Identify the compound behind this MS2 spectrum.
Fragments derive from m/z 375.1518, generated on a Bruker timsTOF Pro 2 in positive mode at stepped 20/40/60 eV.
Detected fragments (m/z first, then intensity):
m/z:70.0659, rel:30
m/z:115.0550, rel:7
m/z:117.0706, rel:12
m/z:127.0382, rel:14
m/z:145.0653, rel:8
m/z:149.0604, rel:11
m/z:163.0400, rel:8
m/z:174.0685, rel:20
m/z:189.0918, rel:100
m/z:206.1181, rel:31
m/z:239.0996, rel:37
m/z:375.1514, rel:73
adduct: [M+H]+
formula: C20H20F2N2O3
smiles: O=C(NCc1cc(F)ccc1F)N1CCCC1c1cccc2c1OCCO2
